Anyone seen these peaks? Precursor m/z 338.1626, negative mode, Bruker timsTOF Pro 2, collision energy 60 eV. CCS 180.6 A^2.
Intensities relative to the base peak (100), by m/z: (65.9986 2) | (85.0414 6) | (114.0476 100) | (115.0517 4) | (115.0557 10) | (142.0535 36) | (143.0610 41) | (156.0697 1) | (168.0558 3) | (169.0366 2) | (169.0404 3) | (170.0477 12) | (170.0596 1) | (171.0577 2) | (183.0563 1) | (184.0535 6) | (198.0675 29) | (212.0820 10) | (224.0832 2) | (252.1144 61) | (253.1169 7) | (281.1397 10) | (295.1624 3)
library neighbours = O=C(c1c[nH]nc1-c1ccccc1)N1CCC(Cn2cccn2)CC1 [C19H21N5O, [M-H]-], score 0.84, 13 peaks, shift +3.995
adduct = [M-H]-
neutral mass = 339.1695
formula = C18H21N5O2
fragments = 281.1397 C16H17N4O-; 252.1144 C15H14N3O-; 198.0675 C11H8N3O-; 143.0610 C9H7N2-; 142.0535 C9H6N2-
smiles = c1ccc(-c2n[nH]cc2C(=O)N2CCCC(N3CCNC3=O)C2)cc1
